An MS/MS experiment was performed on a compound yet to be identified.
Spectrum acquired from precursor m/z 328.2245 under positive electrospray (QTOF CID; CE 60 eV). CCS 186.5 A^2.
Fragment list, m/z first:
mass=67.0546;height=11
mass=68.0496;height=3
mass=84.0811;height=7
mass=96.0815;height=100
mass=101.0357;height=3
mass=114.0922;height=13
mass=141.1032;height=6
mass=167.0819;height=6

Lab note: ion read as [M+H]+, so M = 328.2245 - 1.0073 = 327.2172 Da.
Formula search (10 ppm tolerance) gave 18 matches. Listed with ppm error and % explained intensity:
C17H25N7 +0.2 ppm, 94%
C14H26FN7O -3.2 ppm, 100%
C16H29N3O4 +4.3 ppm, 100%
Result: C16H29N3O4 (+4.3 ppm, RDBE 4). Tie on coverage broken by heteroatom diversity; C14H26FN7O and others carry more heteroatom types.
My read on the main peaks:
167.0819 C8H11N2O2+, loss of C8H19NO2
141.1032 C7H13N2O+, loss of C9H17NO3
114.0922 C6H12NO+, loss of C10H18N2O3
96.0815 C6H10N+, loss of C10H20N2O4
84.0811 C5H10N+, loss of C11H20N2O4
68.0496 C4H6N+, loss of C12H24N2O4
67.0546 C5H7+, loss of C11H23N3O4
Substructure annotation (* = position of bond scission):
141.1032 *NC(=O)CNC1(*)CCCC1
114.0922 *NC1(C(*)=O)CCCC1
96.0815 *CNC1(*)CCCC1
84.0811 *NC1(*)CCCC1
The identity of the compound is CCCNC(=O)NC(=O)CNC1(C(=O)OC(C)(C)C)CCCC1, formula C16H29N3O4.
